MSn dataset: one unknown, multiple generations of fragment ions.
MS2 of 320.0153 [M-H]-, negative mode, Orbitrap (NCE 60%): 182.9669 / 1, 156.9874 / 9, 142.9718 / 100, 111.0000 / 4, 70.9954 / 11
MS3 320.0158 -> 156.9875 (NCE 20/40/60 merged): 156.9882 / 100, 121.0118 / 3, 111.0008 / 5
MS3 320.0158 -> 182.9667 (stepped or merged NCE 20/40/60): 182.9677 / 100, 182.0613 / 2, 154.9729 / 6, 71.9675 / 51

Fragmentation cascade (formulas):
C15H11ClNO3S- -(C8H5NO3)-> C7H6ClS-
C15H11ClNO3S- -(C7H7NO2)-> C8H4ClOS-
FORMULA	C15H12ClNO3S
SMILES	O=C(CSc1ccc(Cl)cc1)Nc1ccc2c(c1)OCO2
